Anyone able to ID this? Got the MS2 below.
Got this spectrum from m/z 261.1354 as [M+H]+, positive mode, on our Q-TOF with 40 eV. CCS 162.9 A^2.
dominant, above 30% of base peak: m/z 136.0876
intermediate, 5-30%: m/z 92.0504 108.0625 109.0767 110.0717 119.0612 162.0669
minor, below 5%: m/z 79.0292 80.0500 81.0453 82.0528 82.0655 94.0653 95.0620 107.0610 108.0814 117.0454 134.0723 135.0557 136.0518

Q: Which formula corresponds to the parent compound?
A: C13H16N4O2
Q: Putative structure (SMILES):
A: C#CCC(CO)NC(=O)Nc1ccc(C2CC2)nn1
